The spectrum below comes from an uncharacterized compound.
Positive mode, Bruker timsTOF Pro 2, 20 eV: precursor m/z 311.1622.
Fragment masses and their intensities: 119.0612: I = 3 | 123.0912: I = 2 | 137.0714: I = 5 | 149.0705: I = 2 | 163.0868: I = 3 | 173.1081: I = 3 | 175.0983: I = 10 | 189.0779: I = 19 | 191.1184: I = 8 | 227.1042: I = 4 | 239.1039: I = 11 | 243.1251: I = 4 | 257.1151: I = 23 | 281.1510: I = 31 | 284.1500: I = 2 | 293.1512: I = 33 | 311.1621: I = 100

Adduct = [M+H]+
Neutral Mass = 310.1542
Fragments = 293.1512 C16H17N6+; 281.1510 C15H17N6+; 257.1151 C12H13N6O+; 239.1039 C12H11N6+; 189.0779 C9H9N4O+
Formula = C16H18N6O
Rdbe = 11
Smiles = N#Cc1cnc(NC2CCOC2c2cnn(CC3CC3)c2)cn1
